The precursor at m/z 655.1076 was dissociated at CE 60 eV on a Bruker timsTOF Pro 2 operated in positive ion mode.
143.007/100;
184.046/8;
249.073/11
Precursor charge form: [2M+H]+
Deduce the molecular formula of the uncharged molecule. C15H15ClFNO2S
